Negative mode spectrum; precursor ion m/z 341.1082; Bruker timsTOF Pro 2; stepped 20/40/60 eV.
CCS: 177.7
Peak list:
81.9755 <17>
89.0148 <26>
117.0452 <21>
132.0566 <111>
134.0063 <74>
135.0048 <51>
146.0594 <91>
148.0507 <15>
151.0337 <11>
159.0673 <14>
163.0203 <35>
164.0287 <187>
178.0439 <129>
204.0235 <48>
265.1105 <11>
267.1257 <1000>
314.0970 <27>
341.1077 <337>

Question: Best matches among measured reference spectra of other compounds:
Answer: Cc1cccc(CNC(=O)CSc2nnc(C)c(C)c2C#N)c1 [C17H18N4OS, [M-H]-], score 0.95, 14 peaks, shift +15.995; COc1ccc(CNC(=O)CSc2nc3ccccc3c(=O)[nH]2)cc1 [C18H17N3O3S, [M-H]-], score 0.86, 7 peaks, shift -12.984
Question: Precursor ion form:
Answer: [M-H]-
Question: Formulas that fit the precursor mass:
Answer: C17H18N4O2S (+1.3 ppm), C14H17ClF2N6 (-4.8 ppm), C14H28ClO3PS (-8.9 ppm); 77 CHNOPSFCl formulas within 10 ppm
Question: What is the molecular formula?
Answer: C17H18N4O2S
Question: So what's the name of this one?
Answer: 2-[(4-cyano-5,6-dimethylpyridazin-3-yl)sulfanyl]-N-[(4-methoxyphenyl)methyl]acetamide
Question: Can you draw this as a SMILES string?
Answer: COc1ccc(CNC(=O)CSc2nnc(C)c(C)c2C#N)cc1
